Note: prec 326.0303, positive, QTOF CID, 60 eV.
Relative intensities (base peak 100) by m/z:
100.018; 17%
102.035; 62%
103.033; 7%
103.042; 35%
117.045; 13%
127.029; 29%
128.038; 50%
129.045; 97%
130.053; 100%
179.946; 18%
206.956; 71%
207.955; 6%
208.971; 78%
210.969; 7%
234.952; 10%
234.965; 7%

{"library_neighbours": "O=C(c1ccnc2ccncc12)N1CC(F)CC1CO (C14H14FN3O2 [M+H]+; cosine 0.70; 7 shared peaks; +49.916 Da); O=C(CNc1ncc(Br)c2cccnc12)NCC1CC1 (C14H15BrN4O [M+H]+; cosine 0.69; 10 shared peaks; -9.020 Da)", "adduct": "[M+H]+", "formula": "C13H13BrFN3O", "precursor_ion": "C13H14BrFN3O+", "fragments": "208.971 C8H6BrN2+; 129.045 C8H5N2+; 102.035 C4H5FNO+", "groups": "amide, benzene ring, aryl bromide", "smiles": "CC(C)(CF)NC(=O)c1cc(Br)c2nccnc2c1"}
